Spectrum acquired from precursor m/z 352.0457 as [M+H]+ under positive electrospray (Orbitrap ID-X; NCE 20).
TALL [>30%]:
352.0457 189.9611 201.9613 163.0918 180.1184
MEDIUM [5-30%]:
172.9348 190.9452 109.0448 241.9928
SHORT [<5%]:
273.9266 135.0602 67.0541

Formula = C15H15BrFN3O
Smiles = O=C(c1[nH]ncc1Br)N1CCCC1Cc1cccc(F)c1
